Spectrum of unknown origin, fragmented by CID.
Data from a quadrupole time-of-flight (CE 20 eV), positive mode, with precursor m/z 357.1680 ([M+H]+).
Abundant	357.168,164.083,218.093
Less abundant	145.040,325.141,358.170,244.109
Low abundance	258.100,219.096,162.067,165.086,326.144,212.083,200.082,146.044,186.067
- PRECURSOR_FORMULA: C17H21N6O3+
- What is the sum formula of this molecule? C17H20N6O3
- Which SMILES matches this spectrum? CCn1c(C2CC(OC)CN2C(=O)c2cn3ccccc3n2)n[nH]c1=O
